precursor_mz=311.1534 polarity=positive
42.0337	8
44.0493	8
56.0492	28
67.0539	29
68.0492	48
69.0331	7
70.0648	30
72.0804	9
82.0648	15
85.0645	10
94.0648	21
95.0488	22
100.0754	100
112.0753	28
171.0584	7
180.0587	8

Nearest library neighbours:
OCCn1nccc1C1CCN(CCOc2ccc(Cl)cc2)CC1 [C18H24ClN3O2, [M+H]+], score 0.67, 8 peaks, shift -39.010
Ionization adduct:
[M+H]+
Candidate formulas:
C14H22N4O2S (-0.7 ppm), C12H16F2N8 (-1.5 ppm), C16H23ClN2O2 (+4.2 ppm); 14 CHNOPSFCl formulas within 5 ppm
Which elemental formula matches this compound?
C14H22N4O2S
Candidate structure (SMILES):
C1CC(c2nsc(N3CC(N4CCOCC4)C3)n2)CCO1
Instrument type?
Orbitrap ID-X
Which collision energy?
NCE 60%
